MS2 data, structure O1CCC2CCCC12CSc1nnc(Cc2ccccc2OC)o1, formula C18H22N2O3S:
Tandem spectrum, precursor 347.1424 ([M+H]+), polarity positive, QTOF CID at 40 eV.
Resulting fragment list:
abundant (30-100%): 121.065 [C8H9O+] 125.097 [C8H13O+] 81.071 [C6H9+] 79.055 [C6H7+] 95.086 [C7H11+] 91.055 [C7H7+] 114.997 [C3H3N2OS+] 107.086 [C8H11+]
